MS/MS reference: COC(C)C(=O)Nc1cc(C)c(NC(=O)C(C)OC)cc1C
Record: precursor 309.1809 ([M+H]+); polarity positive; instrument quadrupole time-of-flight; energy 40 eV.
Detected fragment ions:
  230.106 = 100 = C13H14N2O2+
  176.095 = 85 = C10H12N2O+
  202.111 = 82 = C12H14N2O+
  215.082 = 51 = C12H11N2O2+
  137.108 = 43 = C8H13N2+
  174.088 = 35
  191.118 = 34 = C11H15N2O+
  163.124 = 27 = C10H15N2+
